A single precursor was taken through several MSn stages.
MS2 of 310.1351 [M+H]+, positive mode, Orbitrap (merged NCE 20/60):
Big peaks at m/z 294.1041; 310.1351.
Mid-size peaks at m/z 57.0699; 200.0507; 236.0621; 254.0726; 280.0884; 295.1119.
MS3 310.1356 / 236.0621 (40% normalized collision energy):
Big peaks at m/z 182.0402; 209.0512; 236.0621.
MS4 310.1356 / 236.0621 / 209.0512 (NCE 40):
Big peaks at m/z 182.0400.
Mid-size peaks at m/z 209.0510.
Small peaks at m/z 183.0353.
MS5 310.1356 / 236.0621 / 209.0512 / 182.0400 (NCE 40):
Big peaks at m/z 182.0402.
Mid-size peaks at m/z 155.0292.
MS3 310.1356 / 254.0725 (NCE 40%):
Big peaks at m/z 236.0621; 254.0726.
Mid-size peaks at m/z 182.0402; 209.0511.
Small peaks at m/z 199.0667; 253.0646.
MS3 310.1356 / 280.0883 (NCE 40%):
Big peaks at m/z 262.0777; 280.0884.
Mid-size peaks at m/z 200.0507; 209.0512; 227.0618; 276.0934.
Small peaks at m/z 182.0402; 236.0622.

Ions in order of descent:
C18H17FN3O+, minus C4H10O gives C14H7FN3+, minus CHN gives C13H6FN2+, minus CHN gives C12H5FN+
C18H17FN3O+, minus C4H8 gives C14H9FN3O+
C18H17FN3O+, minus C2H6 gives C16H11FN3O+
Question: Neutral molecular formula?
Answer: C18H16FN3O
Question: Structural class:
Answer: Isoquinolines and derivatives / Isoquinolones and derivatives
Question: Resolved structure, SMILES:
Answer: CC(C)(C)c1nc2c3cc[nH]c(=O)c3c3cc(F)ccc3c2[nH]1
Question: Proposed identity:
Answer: Pyridone 6
